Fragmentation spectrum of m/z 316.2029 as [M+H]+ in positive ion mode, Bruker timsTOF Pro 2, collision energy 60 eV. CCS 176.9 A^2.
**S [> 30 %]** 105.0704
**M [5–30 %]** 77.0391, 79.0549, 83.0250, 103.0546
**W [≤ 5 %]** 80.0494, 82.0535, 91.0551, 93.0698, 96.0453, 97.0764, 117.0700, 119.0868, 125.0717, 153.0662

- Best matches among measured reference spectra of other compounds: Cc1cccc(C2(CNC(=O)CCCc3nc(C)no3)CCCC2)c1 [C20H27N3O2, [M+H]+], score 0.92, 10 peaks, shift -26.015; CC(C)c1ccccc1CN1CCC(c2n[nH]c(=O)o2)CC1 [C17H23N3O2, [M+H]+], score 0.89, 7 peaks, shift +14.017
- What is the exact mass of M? 315.1947
- Which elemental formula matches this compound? C18H25N3O2
- Main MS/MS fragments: 125.0717 C6H9N2O+; 119.0868 C9H11+; 91.0551 C7H7+; 83.0250 C3H3N2O+; 82.0535 C4H6N2+; 79.0549 C6H7+; 77.0391 C6H5+
- Can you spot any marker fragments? 77.0391 = phenyl
- SMILES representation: c1ccc(C)c(C(C)(C)CNC(=O)CCCc2nc(C)no2)c1
